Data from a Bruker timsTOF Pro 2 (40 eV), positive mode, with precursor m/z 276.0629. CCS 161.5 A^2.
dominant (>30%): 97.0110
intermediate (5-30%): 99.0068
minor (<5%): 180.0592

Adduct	[M+H]+
Candidate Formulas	C13H13N3S2 (+1.9 ppm), C10H6FN7O2 (-3.9 ppm), C12H10ClN5O (-6.4 ppm), C8H13F3NO4P (+8.0 ppm), C9H19ClFNOS2 (-8.9 ppm); 42 CHNOPSFCl formulas within 10 ppm
Formula	C13H13N3S2
Rdbe	9
Groups	thiophene; pyrimidine
Smiles	Cc1sc2ncnc(NCc3cccs3)c2c1C
